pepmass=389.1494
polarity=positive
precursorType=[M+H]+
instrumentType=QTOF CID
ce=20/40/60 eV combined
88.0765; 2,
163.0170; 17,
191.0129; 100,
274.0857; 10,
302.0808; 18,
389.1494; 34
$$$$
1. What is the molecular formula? C18H20F4N2O3
2. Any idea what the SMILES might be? O=C(c1ccc(F)c(C(F)(F)F)c1)N1CCCC(C(=O)N2CCOCC2)C1
